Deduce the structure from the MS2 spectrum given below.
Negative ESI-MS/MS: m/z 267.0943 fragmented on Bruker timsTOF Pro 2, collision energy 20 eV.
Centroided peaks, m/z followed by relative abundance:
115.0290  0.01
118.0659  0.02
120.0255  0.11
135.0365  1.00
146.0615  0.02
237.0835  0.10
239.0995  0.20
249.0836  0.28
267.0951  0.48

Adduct [M-H]- -> M = 267.0943 + 1.0073 = 268.1016 Da
24 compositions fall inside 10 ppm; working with C16H13FN2O (+1.4 ppm; RDBE 11).
Top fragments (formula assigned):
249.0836 C16H10FN2-, loss of water (H2O)
239.0995 C15H12FN2-, loss of carbon monoxide (CO)
237.0835 C15H10FN2-, loss of formaldehyde (CH2O)
135.0365 C7H4FN2-, loss of C9H8O
120.0255 C7H3FN-, loss of C9H9NO
Rough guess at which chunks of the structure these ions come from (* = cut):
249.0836 *C1Cc2ccccc2C1Nc1cccc(F)c1C#N
239.0995 *Cc1ccccc1C(*)Nc1cccc(F)c1C#N
237.0835 *Cc1ccccc1C(*)Nc1cccc(F)c1C#N
135.0365 *Nc1cccc(F)c1C#N
The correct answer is 2-fluoro-6-{[(1R,2S)-2-hydroxy-2,3-dihydro-1H-inden-1-yl]amino}benzonitrile, C16H13FN2O, SMILES N#Cc1c(F)cccc1NC1c2ccccc2CC1O.
